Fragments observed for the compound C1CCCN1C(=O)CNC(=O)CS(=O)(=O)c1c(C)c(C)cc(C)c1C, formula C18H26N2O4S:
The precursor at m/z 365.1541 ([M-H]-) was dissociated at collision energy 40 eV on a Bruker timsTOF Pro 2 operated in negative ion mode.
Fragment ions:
+++ (30-100%) | 211.0806 78.9865
++ (5-30%) | 63.9629 230.1181 196.0538 188.1062 133.1020 179.0539
+ (0-5%) | 158.0975 77.9784 179.0508 197.0653
